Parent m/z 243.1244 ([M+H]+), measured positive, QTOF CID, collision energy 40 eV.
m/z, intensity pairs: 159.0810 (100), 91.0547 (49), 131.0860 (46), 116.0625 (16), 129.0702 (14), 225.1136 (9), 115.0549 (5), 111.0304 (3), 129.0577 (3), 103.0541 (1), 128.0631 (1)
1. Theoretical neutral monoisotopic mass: 242.1168
2. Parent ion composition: C13H15N4O+
3. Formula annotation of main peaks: 225.1136 C13H13N4+, 159.0810 C11H11O+, 131.0860 C10H11+, 129.0702 C10H9+, 116.0625 C9H8+, 115.0549 C9H7+, 111.0304 C3H3N4O+, 91.0547 C7H7+
4. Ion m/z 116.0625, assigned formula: C9H8+
5. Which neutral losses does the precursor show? H2O (water) to 225.1136
6. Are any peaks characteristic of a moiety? 91.0547 = benzyl/tropylium
7. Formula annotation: C13H14N4O
8. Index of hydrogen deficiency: 9
9. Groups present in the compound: amide, benzene ring
10. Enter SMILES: C(=O)(Nc1nnc[nH]1)c1ccc2c(c1)CCCC2
